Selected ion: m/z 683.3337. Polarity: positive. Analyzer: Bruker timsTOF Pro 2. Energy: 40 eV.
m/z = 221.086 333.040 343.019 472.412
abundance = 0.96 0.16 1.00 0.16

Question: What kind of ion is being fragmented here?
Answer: [2M+H]+
Question: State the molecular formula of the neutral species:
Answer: C20H23NO4
Question: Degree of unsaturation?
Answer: 10
Question: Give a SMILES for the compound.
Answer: CC(C(=O)N1CCC(Cc2occc2C(=O)O)CC1)c1ccccc1
Question: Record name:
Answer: 2-{[1-(2-phenylpropanoyl)piperidin-4-yl]methyl}furan-3-carboxylic acid
